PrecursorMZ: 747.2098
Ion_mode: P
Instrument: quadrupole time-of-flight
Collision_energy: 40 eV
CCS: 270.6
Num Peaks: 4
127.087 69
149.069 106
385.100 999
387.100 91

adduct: [2M+Na]+
formula: C18H19FN2O3S
smiles: Cc1cc(C(=O)NCCCN2CCOC2=O)sc1-c1ccc(F)cc1
name: 5-(4-fluorophenyl)-4-methyl-N-[3-(2-oxo-1,3-oxazolidin-3-yl)propyl]thiophene-2-carboxamide
